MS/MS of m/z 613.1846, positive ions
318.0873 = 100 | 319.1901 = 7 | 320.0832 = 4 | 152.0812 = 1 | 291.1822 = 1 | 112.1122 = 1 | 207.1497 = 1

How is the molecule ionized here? [2M+Na]+. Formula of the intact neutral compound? C15H18ClNO3. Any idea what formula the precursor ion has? C30H36Cl2N2NaO6+. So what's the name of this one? 3-[1-(3-chlorobenzoyl)piperidin-3-yl]propanoic acid. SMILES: O=C(O)CCC1CCCN(C(=O)c2cccc(Cl)c2)C1. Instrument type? Bruker timsTOF Pro 2. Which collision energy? 40 eV. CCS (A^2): 232.4.
